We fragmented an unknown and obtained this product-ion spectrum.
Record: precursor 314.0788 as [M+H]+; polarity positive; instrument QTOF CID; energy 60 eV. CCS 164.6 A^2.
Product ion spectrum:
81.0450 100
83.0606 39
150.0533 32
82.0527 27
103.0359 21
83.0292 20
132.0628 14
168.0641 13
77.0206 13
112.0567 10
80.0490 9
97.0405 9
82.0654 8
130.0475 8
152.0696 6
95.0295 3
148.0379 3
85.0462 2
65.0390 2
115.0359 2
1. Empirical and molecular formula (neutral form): C10H14F3N3O3S
2. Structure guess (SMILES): Cn1nccc1S(=O)(=O)N1CCC(O)(C(F)(F)F)CC1
